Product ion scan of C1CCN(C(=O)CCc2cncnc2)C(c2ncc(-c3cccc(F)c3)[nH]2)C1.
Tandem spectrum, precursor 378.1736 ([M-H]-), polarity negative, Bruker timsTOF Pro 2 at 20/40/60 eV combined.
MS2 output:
+ up to 5%: 150.0678 [C7H8N3O-], 213.0838 [C13H10FN2-]
++ 5 to 30%: 200.0750 [C12H9FN2-], 227.0988 [C14H12FN2-]
+++ over 30%: 244.1256 [C14H15FN3-], 378.1730 [C21H21FN5O-]
